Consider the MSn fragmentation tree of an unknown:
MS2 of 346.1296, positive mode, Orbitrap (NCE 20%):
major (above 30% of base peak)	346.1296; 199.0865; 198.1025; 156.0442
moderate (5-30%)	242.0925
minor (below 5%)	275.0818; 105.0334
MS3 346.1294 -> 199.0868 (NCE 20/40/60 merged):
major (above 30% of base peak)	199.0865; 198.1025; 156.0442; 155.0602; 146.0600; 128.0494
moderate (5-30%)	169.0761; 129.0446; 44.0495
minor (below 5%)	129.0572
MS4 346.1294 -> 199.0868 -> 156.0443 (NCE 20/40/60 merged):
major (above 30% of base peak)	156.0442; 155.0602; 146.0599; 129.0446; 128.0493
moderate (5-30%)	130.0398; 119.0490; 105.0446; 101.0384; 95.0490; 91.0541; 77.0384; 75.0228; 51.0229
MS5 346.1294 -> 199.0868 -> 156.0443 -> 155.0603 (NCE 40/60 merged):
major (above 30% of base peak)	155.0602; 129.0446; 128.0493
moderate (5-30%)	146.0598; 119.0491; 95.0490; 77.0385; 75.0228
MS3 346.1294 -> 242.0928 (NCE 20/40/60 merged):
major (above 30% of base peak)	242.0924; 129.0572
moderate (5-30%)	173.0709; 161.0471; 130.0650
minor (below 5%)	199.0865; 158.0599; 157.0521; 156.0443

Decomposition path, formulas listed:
C19H16N5O2+ -(C7H5N3O)-> C12H11N2O+ -(C2H5N)-> C10H6NO+
Q: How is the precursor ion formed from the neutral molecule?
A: [M+H]+
Q: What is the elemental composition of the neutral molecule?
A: C19H15N5O2
Q: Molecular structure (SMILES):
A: O=C(NCCn1nnc2ccccc2c1=O)c1ccc2ncccc2c1
